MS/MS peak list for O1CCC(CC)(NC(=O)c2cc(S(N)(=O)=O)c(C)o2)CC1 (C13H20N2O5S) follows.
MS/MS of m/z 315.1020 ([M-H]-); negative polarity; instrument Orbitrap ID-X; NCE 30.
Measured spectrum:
STRONG: 79.9807 [H2NO2S-] / 315.1018 [C13H19N2O5S-]
MEDIUM: 160.0069 [C5H6NO3S-] / 122.0243 [C6H4NO2-] / 61.9701 [NOS-]
WEAK: 234.1131 [C13H16NO3-]
